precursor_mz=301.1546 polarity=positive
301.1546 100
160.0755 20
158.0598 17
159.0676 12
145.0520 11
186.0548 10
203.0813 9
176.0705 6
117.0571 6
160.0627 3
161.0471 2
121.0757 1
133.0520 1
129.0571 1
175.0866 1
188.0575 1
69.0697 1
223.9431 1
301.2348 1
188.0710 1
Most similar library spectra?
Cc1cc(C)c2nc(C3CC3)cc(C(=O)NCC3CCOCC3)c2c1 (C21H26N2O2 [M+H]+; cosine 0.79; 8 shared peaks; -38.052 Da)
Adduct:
[M+H]+
Which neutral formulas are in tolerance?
C17H20N2O3 (-0.2 ppm), C10H26ClN4O2P (-2.9 ppm), C14H21FN2O4 (-4.0 ppm), C10H17FN8O2 (+4.9 ppm); 16 CHNOPSFCl formulas within 5 ppm
MolecularFormula:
C17H20N2O3
Main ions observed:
186.0548 C11H8NO2+, 160.0755 C10H10NO+, 159.0676 C10H9NO+, 158.0598 C10H8NO+, 145.0520 C9H7NO+
rdbe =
9
Putative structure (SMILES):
COc1ccc2nccc(C(=O)NCC3CCOCC3)c2c1
MS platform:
Orbitrap ID-X
CE:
NCE 15/20/60 merged
